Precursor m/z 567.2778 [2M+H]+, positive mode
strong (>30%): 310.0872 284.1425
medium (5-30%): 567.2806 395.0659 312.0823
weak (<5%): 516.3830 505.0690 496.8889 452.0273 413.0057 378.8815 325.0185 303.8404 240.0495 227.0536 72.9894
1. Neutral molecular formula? C13H21N3O2S
2. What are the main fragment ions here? 284.1425 C13H22N3O2S+
3. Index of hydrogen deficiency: 5
4. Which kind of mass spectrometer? Bruker timsTOF Pro 2
5. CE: 20 eV
6. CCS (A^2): 237.8
